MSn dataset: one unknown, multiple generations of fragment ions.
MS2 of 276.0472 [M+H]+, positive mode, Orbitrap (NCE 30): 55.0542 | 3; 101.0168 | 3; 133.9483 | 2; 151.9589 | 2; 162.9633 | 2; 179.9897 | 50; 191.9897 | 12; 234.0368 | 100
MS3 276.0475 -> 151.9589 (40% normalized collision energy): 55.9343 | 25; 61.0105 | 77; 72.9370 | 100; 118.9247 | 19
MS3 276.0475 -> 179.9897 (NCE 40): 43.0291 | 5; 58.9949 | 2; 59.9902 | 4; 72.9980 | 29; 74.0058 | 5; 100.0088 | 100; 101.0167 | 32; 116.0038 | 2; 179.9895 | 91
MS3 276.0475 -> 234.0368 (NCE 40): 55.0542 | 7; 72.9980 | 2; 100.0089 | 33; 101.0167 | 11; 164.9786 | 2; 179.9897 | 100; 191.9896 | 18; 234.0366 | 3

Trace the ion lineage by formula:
C9H14N3O3S2+ -(C6H8O)-> C3H6N3O2S2+
C9H14N3O3S2+ -(C2H2O)-> C7H12N3O2S2+
formula	C9H13N3O3S2
smiles	S(=O)(=O)(NCC1CC1)c1cnc(NC(C)=O)s1
